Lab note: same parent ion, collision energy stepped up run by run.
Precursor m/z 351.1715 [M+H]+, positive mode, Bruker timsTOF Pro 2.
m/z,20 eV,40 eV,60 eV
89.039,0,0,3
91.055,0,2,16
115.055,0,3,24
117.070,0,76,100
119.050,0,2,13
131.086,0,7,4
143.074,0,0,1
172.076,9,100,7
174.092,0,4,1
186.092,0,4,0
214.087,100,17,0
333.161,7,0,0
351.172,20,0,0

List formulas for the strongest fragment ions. 214.087 C13H12NO2+, 172.076 C11H10NO+, 119.050 C8H7O+, 91.055 C7H7+
Formula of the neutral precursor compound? C21H22N2O3
Q: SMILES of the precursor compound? c1(-c2ccc(C)cc2)cnc(CCC(=O)Nc2ccc(COC)cc2)o1
